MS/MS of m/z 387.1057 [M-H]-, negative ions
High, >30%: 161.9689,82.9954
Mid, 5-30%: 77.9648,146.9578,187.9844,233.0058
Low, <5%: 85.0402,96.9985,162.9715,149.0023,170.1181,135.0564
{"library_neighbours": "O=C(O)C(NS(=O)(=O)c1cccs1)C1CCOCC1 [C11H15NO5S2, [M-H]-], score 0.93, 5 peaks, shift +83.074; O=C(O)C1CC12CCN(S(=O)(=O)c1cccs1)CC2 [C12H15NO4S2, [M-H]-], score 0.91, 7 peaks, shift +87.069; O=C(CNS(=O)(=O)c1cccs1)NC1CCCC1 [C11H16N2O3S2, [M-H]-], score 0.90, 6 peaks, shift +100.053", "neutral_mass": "388.1127", "formula": "C16H24N2O5S2", "rdbe": "6", "smiles": "CC(NS(=O)(=O)c1cccs1)C(=O)NC1CCCCCCC1C(=O)O", "instrument": "Bruker timsTOF Pro 2", "collision_energy": "60 eV", "ccs": "184.8"}
